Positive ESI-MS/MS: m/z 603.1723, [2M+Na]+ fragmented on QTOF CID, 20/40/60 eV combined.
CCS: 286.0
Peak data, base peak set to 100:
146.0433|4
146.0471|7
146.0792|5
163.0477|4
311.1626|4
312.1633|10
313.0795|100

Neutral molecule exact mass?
290.0903
Write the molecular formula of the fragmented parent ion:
C28H28N4NaO10+
Interpreted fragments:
313.0795 C14H14N2NaO5+, 146.0471 C8H6N2O+
Fragment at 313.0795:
C14H14N2NaO5+
What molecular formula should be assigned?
C14H14N2O5
Rings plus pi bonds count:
9
Functional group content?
carboxylic acid; amide; pyridine; morpholine; furan
Suggested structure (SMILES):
Cc1ccc2oc(C(=O)N3CCOC(C(=O)O)C3)cc2n1
